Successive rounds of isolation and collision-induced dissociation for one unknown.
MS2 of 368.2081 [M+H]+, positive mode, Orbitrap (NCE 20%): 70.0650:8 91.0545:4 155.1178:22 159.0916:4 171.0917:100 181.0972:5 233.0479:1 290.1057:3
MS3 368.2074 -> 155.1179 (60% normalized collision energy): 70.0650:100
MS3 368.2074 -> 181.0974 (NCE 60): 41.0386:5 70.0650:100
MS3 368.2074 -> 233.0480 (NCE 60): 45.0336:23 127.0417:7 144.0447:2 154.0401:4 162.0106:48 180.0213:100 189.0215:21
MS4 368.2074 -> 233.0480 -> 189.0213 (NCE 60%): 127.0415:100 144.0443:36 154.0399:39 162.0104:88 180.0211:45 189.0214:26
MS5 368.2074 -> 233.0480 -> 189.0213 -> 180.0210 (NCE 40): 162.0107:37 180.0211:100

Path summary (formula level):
C20H26N5O2+ -(C12H11N3O)-> C8H15N2O+
C20H26N5O2+ -(C11H13N3)-> C9H13N2O2+
Q: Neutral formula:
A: C20H25N5O2
Q: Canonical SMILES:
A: O=C(NC1CC1)C1CCCN1C(=O)NCc1cnn(Cc2ccccc2)c1
